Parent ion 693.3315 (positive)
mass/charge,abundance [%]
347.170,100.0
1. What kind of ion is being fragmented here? [2M+H]+
2. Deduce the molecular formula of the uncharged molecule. C15H21F3N4O2
3. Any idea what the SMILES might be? O=C(CNCC(F)(F)F)N1CCCCC1c1nnc(C2CCC2)o1
4. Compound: 1-[2-(5-cyclobutyl-1,3,4-oxadiazol-2-yl)piperidin-1-yl]-2-[(2,2,2-trifluoroethyl)amino]ethan-1-one
5. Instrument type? Bruker timsTOF Pro 2
6. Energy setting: 20 eV
7. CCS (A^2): 246.7
